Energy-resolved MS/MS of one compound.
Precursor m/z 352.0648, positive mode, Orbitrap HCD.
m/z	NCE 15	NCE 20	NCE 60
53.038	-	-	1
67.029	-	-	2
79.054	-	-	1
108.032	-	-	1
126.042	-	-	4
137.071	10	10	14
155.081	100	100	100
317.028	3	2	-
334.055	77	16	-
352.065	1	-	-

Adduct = [M+H]+
Fragments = 334.055 C15H17BrN3O+, 137.071 C7H9N2O+
Formula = C15H18BrN3O2
Smiles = c1ccc(Br)cc1C(O)CNC(=O)c1cc(CCC)[nH]n1
